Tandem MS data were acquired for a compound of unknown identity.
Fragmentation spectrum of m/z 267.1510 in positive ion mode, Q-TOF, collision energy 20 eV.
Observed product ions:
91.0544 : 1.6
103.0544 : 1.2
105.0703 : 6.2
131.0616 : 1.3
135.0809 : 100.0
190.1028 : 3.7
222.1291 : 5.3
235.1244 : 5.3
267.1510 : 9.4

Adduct [M+H]+ -> M = 267.1510 - 1.0073 = 266.1437 Da
Formula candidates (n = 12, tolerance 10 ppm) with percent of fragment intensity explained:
C16H23ClO -0.1 ppm, 92%
C15H23O2P +0.6 ppm, 92%
C14H19FN2O2 +2.5 ppm, 100%
Under C14H19FN2O2, m/z 222.1291 reads as C13H17FNO+; under C16H23ClO it has no valid formula.
The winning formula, C14H19FN2O2, shows a +2.5 ppm deviation and RDBE 6.
Major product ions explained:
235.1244 C13H16FN2O+, loss of methanol (CH4O)
222.1291 C13H17FNO+, loss of formamide (or NH3 + CO) (CH3NO)
190.1028 C12H13FN+, loss of C2H7NO2
135.0809 C9H11O+, loss of C5H9FN2O
105.0703 C8H9+, loss of C6H11FN2O2
Substructure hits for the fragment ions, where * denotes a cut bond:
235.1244 *Cc1ccc(CN2CC(F)CC2C(N)=O)cc1
222.1291 *C1CC(F)CN1Cc1ccc(COC)cc1
190.1028 *Cc1ccc(CN2CC(F)CC2*)cc1
135.0809 *Cc1ccc(COC)cc1
Identification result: (2S,4R)-4-fluoro-1-{[4-(methoxymethyl)phenyl]methyl}pyrrolidine-2-carboxamide (C14H19FN2O2) with SMILES COCc1ccc(CN2CC(F)CC2C(N)=O)cc1.
